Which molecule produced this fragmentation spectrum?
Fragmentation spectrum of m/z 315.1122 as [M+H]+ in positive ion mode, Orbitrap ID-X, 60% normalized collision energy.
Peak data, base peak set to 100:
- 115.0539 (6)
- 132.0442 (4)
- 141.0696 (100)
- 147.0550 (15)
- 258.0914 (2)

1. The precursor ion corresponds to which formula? C20H15N2O2+
2. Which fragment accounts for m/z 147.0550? C8H7N2O+
3. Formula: C20H14N2O2
4. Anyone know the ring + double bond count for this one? 15
5. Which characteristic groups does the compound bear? ketone, benzene ring, pyrimidine
6. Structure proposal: O=C(Cn1cnc2ccccc2c1=O)c1ccc2ccccc2c1
